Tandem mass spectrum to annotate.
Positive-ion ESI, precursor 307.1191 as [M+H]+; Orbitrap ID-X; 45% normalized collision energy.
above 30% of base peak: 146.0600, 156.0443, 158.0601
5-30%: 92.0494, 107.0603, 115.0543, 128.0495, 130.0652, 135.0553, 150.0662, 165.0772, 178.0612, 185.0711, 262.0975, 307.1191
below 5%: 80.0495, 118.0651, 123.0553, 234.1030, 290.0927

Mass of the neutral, [M+H]+ basis: 307.1191 - 1.0073 = 306.1118 Da
Formula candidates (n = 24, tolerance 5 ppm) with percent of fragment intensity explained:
C8H16FN8O2P +0.1 ppm, 100%
C9H16ClFN8O -0.5 ppm, 70%
C17H14N4O2 +0.5 ppm, 100%
C14H15FN4O3 -3.3 ppm, 94%
C15H19N2O3P -4.9 ppm, 87%
Fragment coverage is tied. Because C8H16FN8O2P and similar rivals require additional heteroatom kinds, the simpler C17H14N4O2 is chosen (+0.5 ppm; RDBE 13).
Fragment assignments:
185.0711 C11H9N2O+, loss of C6H6N2O
178.0612 C8H8N3O2+, loss of C9H7N
158.0601 C10H8NO+, loss of C7H7N3O
156.0443 C10H6NO+, loss of C7H9N3O
150.0662 C7H8N3O+, loss of C10H7NO
135.0553 C7H7N2O+, loss of C10H8N2O
130.0652 C9H8N+, loss of C8H7N3O2
128.0495 C9H6N+, loss of C8H9N3O2
107.0603 C6H7N2+, loss of C11H8N2O2
Cleaved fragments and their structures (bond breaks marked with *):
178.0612 *C(=O)N1CCc2c(nc[nH]c2=O)C1
158.0601 *C(=O)c1cncc2ccccc12
156.0443 *C(=O)c1cncc2ccccc12
150.0662 *N1CCc2c(nc[nH]c2=O)C1
Verdict: O=C(c1cncc2ccccc12)N1CCc2c(nc[nH]c2=O)C1 (formula C17H14N4O2).
